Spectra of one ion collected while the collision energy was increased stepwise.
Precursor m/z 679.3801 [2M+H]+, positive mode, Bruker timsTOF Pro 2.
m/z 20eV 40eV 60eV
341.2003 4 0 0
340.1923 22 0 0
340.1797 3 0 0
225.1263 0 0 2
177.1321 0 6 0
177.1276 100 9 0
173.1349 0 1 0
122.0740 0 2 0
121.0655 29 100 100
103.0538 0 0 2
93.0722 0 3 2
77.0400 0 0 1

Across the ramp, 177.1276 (C12H17O+) is the base peak at the low end and 121.0655 (C8H9O+) at the high end.
1. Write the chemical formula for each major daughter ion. 177.1276 C12H17O+, 121.0655 C8H9O+
2. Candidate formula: C18H29NO3S
3. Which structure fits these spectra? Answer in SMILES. C1CC(CNC(C)c2ccc(OC(C)(C)C)cc2)CCS1(=O)=O
4. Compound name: 4-[({1-[4-(tert-butoxy)phenyl]ethyl}amino)methyl]-1lambda6-thiane-1,1-dione
